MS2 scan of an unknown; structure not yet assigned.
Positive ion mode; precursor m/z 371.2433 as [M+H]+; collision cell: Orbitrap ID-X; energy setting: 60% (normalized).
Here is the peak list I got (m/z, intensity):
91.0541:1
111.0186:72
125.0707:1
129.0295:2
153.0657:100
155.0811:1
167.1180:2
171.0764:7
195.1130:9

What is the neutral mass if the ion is [M+H]+? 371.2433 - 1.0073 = 370.2360 Da.
Formula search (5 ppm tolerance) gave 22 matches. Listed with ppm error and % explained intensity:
C21H30N4O2 -2.3 ppm, 96%
C13H32ClFN8O -3.1 ppm, 57%
C14H30N10S -4.2 ppm, 57%
C16H33F3N4S -4.8 ppm, 4%
m/z 167.1180 is explained by C21H30N4O2 as C9H15N2O+; no subformula of C14H30N10S matches it.
C21H30N4O2 accounts for the largest share of fragment intensity and is selected (-2.3 ppm, RDBE 9).
The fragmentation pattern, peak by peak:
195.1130 C10H15N2O2+, loss of C11H16N2
153.0657 C7H9N2O2+, loss of C14H22N2
Pretty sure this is CCCOc1nn(CCC)cc1C(=O)N1CCN(Cc2ccccc2)CC1 - formula checks out as C21H30N4O2.
